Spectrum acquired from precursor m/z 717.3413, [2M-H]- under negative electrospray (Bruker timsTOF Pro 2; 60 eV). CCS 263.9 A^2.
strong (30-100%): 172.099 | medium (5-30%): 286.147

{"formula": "C20H25NO5", "fragments": "286.147 C17H20NO3-, 172.099 C8H14NO3-", "smiles": "Cc1cc2occ(CC(=O)N(CCC(=O)O)C3CCOCC3)c2cc1C"}
